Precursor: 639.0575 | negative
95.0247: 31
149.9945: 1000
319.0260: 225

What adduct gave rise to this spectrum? [2M-H]-. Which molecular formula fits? C9H10F2N6OS2. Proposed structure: CNc1nc(CNC(=O)Nc2nnc(C(F)F)s2)cs1. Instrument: Bruker timsTOF Pro 2. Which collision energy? 40 eV. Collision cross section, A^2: 214.6.
